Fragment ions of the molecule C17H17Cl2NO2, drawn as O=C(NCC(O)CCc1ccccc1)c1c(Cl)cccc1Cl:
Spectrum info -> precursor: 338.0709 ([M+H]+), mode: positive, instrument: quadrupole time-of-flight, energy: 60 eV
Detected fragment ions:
91.055	46
108.985	39
115.055	7
116.062	10
131.086	6
144.961	99
172.956	100
